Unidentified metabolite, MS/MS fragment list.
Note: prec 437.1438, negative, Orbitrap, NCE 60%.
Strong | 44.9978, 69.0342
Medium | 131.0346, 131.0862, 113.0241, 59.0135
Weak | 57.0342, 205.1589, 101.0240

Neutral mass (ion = [M+HCOO]-): 437.1438 - 44.9982 = 392.1456 Da.
Candidates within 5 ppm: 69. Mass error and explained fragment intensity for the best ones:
C13H21FN6O7 +0.1 ppm, 100%
C19H27F3OS2 +0.1 ppm, 100%
C18H23F3O6 +2.4 ppm, 100%
C24H24O3S +2.5 ppm, 100%
C20H24O8 -3.9 ppm, 100%
Tie-break: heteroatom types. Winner C20H24O8 (-3.9 ppm, RDBE 9); runner-up C18H23F3O6 needs more element kinds.
Fragments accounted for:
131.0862 C10H11-, loss of C11H14O10
113.0241 C5H5O3-, loss of C16H20O7
69.0342 C4H5O-, loss of C17H20O9
59.0135 C2H3O2-, loss of C19H22O8; acetate or sugar cross-ring ion
57.0342 C3H5O-, loss of C18H20O9
44.9978 CHO2-, loss of C20H24O8
Name: Vernodalol; Formula: C20H24O8; SMILES: C=CC12COC(=O)C(=C)C1C(O)C(C(=C)C(=O)OC)C(OC(=O)C(=C)CO)C2
Biosynthetic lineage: Terpenoids > Sesquiterpenoids
